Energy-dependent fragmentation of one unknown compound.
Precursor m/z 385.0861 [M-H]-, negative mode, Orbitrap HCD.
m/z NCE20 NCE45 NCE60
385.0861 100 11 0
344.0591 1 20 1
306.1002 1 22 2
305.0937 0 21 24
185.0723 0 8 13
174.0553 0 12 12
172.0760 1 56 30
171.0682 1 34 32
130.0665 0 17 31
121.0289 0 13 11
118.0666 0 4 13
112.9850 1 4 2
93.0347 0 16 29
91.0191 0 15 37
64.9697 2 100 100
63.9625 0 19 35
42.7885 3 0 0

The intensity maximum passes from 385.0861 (C19H17N2O5S-) at low energy to 64.9697 (HO2S-) at high energy.
FRAGMENTS: 172.0760 C11H10NO-; 130.0665 C9H8N-; 121.0289 C7H5O2-; 118.0666 C8H8N-; 93.0347 C6H5O-; 91.0191 C6H3O-; 64.9697 HO2S-; 63.9625 O2S-
FORMULA: C19H18N2O5S
NAME: N-[(2H-1,3-BENZODIOXOL-5-YL)METHYL]-4-(3,5-DIMETHYL-1,2-OXAZOL-4-YL)BENZENE-1-SULFONAMIDE
SMILES: O=S(=O)(NCc1ccc2c(c1)OCO2)c1ccc(-c2c(C)noc2C)cc1
